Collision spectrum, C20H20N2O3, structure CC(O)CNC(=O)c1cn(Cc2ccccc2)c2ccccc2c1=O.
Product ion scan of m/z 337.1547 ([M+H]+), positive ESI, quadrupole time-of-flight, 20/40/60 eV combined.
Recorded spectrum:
91.055  100 C7H7+, 262.087  38 C17H12NO2+, 280.097  11, 319.145  17 C20H19N2O2+, 337.155  16 C20H21N2O3+
